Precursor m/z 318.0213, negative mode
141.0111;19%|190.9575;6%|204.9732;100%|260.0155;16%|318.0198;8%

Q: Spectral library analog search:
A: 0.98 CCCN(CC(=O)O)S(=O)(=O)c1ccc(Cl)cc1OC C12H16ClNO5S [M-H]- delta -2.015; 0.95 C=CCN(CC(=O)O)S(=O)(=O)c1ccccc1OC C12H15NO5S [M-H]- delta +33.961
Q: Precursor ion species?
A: [M-H]-
Q: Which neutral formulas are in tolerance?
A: C12H14ClNO5S (+1.4 ppm), C12H10N5O2PS (-2.2 ppm), C13H9N3O5S (+7.2 ppm); 82 CHNOPSFCl formulas within 10 ppm
Q: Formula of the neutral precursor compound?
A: C12H14ClNO5S
Q: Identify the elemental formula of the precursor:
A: C12H13ClNO5S-
Q: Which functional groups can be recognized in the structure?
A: carboxylic acid, methoxy, sulfonamide, benzene ring, aryl chloride
Q: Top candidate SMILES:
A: C=CCN(CC(=O)O)S(=O)(=O)c1ccc(Cl)cc1OC
Q: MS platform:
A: Bruker timsTOF Pro 2
Q: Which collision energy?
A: 20 eV
Q: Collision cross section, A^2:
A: 164.8
